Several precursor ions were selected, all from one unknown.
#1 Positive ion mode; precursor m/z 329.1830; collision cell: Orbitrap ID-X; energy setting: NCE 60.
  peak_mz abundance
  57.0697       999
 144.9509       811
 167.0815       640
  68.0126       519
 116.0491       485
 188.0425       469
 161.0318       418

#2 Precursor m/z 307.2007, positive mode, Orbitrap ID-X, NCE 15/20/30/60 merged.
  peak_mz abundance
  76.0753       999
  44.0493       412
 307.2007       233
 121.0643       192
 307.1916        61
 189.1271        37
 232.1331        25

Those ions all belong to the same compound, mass 306.1938 from 329.1830 as [M+Na]+; 306.1934 from 307.2007 as [M+H]+.
1. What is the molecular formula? C17H26N2O3
2. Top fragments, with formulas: from the [M+H]+ precursor, 189.1271 C13H17O+, 121.0643 C8H9O+, 76.0753 C3H10NO+, 44.0493 C2H6N+
3. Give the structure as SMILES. COCCNC(=O)NCC1(c2ccc(OC)cc2)CCCC1
